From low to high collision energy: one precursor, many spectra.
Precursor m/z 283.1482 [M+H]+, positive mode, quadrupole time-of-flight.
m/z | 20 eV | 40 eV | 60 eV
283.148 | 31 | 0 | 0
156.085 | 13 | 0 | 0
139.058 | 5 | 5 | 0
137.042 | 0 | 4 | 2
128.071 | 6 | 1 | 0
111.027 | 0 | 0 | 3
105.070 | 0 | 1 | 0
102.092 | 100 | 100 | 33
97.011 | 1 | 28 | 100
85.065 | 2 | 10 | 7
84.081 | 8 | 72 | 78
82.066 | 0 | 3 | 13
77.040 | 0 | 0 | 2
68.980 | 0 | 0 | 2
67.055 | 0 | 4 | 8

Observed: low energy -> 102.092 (C5H12NO+) base peak; high energy -> 97.011 (C5H5S+) base peak.
Formula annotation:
C14H22N2O2S
In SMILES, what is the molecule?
CC(CNC(=O)N1CCCC1CO)Cc1cccs1
